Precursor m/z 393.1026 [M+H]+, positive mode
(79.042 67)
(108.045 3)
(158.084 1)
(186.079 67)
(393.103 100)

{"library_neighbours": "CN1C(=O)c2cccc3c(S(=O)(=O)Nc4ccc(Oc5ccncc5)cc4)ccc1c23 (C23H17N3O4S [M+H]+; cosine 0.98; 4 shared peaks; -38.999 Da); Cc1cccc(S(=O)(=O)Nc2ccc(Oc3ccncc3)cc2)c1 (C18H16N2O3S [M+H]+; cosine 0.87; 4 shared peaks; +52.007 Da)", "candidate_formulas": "C20H16N4O3S (+2.6 ppm), C11H23Cl2FN6O2S (-2.8 ppm), C18H18F2N4S2 (+3.1 ppm), C15H14F2N8OS (-6.7 ppm), C20H13FN4O4 (+8.3 ppm); 187 CHNOPSFCl formulas within 10 ppm", "formula": "C20H16N4O3S", "smiles": "O=S(=O)(Nc1ccc(Oc2ccncc2)cc1)c1cnn(-c2ccccc2)c1", "name": "1-phenyl-N-[4-(pyridin-4-yloxy)phenyl]-1H-pyrazole-4-sulfonamide", "instrument": "Bruker timsTOF Pro 2", "collision_energy": "20/40/60 eV combined", "ccs": "199.5"}
